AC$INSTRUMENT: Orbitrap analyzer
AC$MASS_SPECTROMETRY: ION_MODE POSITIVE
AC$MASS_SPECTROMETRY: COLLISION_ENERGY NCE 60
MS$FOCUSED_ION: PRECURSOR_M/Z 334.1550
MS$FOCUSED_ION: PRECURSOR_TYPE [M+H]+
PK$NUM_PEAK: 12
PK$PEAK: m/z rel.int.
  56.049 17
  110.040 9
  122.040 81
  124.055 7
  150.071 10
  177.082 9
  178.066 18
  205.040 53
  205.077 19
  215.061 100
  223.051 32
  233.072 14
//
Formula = C17H20FN3O3
Fragments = 215.061 C12H8FN2O+, 205.077 C11H10FN2O+, 205.040 C10H6FN2O2+
Smiles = CCOc1cn(-c2ccc(F)cc2)nc1C(=O)NCC1CCCO1
